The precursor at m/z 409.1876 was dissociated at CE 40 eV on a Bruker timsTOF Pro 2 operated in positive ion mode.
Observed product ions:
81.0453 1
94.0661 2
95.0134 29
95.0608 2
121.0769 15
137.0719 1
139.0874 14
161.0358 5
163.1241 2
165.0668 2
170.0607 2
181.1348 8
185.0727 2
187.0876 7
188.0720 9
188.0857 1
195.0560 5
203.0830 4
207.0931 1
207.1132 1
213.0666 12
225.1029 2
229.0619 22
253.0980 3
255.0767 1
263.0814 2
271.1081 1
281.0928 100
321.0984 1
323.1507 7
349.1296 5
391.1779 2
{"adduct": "[M+H]+", "formula": "C22H24N4O4", "smiles": "CC(C)n1cc(C2OCCC2C(=O)Nc2cccc(NC(=O)c3ccoc3)c2)cn1"}
